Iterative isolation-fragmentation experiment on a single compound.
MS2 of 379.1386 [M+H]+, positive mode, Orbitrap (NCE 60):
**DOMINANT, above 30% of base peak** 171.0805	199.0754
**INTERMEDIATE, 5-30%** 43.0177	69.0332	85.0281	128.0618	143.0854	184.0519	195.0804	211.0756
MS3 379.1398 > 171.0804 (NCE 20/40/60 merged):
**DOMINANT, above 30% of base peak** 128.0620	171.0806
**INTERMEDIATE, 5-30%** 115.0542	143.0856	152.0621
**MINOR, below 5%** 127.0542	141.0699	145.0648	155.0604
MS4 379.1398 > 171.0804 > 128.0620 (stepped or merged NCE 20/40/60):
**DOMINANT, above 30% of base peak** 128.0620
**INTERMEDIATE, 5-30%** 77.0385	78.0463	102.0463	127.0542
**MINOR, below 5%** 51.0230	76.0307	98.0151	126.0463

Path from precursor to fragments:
C19H23O8+ -(C7H12O7)-> C12H11O+ -(C2H3O)-> C10H8+
Q: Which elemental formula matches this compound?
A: C19H22O8
Q: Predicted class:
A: Organooxygen compounds / Carbohydrates and carbohydrate conjugates
Q: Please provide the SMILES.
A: c1(C(C)=O)c(C)cc2cccc(O)c2c1OC1OC(CO)C(O)C(O)C1O
